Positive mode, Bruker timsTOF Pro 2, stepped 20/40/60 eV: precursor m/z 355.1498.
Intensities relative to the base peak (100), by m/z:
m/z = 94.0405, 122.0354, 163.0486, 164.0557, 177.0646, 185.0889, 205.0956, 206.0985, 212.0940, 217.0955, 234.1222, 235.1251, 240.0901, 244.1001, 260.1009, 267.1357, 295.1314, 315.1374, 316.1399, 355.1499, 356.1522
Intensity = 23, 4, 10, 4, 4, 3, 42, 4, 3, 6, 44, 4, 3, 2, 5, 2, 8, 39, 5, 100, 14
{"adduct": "[M+H]+", "formula": "C15H17F3N6O", "name": "3-{3-[1-methyl-4-(trifluoromethyl)-1H-imidazol-2-yl]piperidine-1-carbonyl}pyrazin-2-amine", "smiles": "Cn1cc(C(F)(F)F)nc1C1CCCN(C(=O)c2nccnc2N)C1"}
